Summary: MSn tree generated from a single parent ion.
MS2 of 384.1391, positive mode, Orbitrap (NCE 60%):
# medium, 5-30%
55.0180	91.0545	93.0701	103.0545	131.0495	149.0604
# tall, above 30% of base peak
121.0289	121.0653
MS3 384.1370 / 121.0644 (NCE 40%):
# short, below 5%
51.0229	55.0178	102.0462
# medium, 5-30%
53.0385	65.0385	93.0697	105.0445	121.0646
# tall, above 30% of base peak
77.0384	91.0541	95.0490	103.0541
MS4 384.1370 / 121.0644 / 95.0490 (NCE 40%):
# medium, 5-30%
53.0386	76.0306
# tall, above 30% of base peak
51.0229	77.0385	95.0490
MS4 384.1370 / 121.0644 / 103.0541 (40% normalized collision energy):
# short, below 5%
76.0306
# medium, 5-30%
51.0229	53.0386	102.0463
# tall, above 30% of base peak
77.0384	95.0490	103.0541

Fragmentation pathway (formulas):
C20H22N3O3S+, minus C12H13N3O2S gives C8H9O+, minus C2H2 gives C6H7O+
C20H22N3O3S+, minus C12H13N3O2S gives C8H9O+, minus H2O gives C8H7+
By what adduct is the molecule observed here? [M+H]+. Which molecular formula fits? C20H21N3O3S. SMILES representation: O=C(c1ccccc1OCC)N1CCC(c2nnc(-c3ccsc3)o2)CC1.
